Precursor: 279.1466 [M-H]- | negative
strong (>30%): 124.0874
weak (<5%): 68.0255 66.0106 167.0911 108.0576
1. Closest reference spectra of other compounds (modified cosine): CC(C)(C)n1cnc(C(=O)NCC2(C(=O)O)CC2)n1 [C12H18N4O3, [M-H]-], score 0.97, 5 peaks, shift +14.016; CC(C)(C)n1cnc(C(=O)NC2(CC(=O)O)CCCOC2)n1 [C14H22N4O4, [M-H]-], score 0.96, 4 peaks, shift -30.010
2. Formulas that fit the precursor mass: C13H20N4O3 (+1.2 ppm), C8H21ClN8O (+4.3 ppm), C13H23ClF2N2 (+7.5 ppm); 12 CHNOPSFCl formulas within 10 ppm
3. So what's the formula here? C13H20N4O3
4. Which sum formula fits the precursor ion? C13H19N4O3-
5. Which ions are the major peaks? 124.0874 C6H10N3-, 68.0255 C2H2N3-
6. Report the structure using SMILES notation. CC(C)(C)n1cnc(C(=O)NC2(CC(=O)O)CCC2)n1
7. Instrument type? Bruker timsTOF Pro 2
8. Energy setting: 40 eV
9. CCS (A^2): 176.6
